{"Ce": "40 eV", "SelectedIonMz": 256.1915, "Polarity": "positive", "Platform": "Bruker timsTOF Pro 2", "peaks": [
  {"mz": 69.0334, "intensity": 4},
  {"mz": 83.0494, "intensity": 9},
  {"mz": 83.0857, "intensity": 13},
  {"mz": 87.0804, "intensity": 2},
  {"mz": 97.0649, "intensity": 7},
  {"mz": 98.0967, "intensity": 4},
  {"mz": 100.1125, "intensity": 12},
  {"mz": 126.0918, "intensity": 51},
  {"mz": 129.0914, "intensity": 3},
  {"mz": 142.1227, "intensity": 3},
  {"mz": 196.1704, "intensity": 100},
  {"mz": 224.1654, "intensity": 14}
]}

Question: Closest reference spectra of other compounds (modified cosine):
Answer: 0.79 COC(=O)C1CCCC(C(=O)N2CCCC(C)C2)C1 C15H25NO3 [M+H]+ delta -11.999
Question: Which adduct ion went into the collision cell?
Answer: [M+H]+
Question: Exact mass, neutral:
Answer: 255.1834
Question: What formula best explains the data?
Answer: C14H25NO3
Question: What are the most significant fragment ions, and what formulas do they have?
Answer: 224.1654 C13H22NO2+; 196.1704 C12H22NO+; 126.0918 C7H12NO+; 100.1125 C6H14N+; 83.0857 C6H11+
Question: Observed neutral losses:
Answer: CH4O (methanol) to 224.1654
Question: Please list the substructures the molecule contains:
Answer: ester; amide; methoxy; pyrrolidine
Question: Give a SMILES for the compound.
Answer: COC(=O)CC(C)(C)CC(=O)N1CC(C)C(C)C1
